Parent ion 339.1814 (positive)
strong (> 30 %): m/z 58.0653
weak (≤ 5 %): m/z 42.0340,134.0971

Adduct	[M+H]+
Formula	C19H22N4O2
Precursor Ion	C19H23N4O2+
Diagnostic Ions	58.0653 = dimethyliminium
Rdbe	11
Groups	tertiary amine; urea; benzene ring
Smiles	c1ccccc1CCNC(=O)Nc1ccc2onc(CN(C)C)c2c1
Instrument	Orbitrap ID-X
Collision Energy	60% (normalized)
